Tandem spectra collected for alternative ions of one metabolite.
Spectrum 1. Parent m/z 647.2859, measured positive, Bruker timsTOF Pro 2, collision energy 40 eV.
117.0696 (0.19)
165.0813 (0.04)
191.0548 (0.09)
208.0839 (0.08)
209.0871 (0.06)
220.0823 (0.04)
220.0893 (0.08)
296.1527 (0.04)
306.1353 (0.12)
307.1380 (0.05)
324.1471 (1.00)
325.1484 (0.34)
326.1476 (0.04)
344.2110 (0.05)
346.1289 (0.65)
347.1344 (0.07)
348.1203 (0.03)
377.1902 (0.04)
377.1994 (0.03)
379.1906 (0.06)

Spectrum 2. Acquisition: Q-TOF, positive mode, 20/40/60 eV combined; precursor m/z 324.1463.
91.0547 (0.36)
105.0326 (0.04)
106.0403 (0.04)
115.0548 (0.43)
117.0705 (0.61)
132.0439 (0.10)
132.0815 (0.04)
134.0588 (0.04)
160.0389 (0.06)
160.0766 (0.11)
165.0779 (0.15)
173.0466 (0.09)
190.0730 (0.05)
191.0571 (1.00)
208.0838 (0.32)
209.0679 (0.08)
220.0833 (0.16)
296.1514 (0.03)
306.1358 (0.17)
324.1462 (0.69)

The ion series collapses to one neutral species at 323.1393 from 647.2859 as [2M+H]+; 323.1390 from 324.1463 as [M+H]+.
formula: C17H17N5O2
fragments: from the [2M+H]+ precursor, 324.1471 C17H18N5O2+; 306.1353 C17H16N5O+; 220.0823 C9H10N5O2+; 208.0839 C8H10N5O2+; 117.0696 C9H9+
smiles: c12ncc(CCO)cn1nc(C(=O)NC1CC1c1ccccc1)n2
